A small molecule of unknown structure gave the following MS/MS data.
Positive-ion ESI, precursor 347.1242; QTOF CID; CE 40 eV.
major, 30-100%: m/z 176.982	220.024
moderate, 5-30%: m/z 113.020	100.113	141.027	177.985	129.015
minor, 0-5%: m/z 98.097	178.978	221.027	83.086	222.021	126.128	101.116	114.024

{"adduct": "[M+H]+", "formula": "C15H20F2N2O3S", "smiles": "CC(NS(=O)(=O)c1cc(F)ccc1F)C(=O)N1CCCCC1C"}
